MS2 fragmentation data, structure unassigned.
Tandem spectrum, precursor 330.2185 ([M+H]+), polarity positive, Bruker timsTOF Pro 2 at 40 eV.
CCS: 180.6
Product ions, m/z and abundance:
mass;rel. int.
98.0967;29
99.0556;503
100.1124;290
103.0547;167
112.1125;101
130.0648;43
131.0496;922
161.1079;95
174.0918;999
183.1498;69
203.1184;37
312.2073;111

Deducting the [M+H]+ adduct from the precursor gives 330.2185 - 1.0073 = 329.2112 Da.
19 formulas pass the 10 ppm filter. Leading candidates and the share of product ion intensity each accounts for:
C10H29FN7O2P +2.4 ppm, 43%
C19H27N3O2 +2.7 ppm, 99%
C9H25F2N9O2 +3.9 ppm, 49%
Formula C19H27N3O2 matches the most product ion signal (+2.7 ppm, 8 rings plus double bonds).
Consistent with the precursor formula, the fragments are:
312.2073 C19H26N3O+, loss of water (H2O)
174.0918 C11H12NO+, loss of C8H16N2O
131.0496 C9H7O+, loss of C10H21N3O
112.1125 C7H14N+, loss of C12H14N2O2
103.0547 C8H7+, loss of C11H21N3O2
100.1124 C6H14N+, loss of C13H14N2O2
99.0556 C4H7N2O+, loss of C15H21NO
Annotated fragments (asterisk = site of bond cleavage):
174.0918 *CCNC(=O)CC(*)c1ccccc1
131.0496 *C(=O)CC(*)c1ccccc1
103.0547 *CC(*)c1ccccc1
100.1124 *N1CCCCC1C
What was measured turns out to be CC1CCCCN1C(=O)CN1CCNC(=O)CC1c1ccccc1, i.e. C19H27N3O2.
